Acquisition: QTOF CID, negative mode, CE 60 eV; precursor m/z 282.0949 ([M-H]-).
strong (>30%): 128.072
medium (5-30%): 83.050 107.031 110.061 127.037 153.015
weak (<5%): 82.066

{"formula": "C14H15F2NO3", "smiles": "O=C(Cc1ccc(F)c(F)c1)NC1CCCC1C(=O)O", "name": "2-[2-(3,4-difluorophenyl)acetamido]cyclopentane-1-carboxylic acid"}
